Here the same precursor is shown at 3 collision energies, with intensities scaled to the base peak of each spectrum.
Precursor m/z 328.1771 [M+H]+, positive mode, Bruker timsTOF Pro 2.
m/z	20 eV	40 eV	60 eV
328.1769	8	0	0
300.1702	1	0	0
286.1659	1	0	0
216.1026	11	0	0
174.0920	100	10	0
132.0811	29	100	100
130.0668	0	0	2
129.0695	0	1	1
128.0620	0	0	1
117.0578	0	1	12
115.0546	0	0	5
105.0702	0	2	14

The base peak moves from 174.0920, C11H12NO+, at the lowest energy to 132.0811, C9H10N+, at the highest.
Question: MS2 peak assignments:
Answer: 216.1026 C13H14NO2+, 174.0920 C11H12NO+, 132.0811 C9H10N+, 117.0578 C8H7N+, 105.0702 C8H9+
Question: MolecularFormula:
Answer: C17H21N5O2
Question: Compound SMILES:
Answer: CC(=O)N1CCc2ccccc2C1CC(=O)NCc1cnnn1C
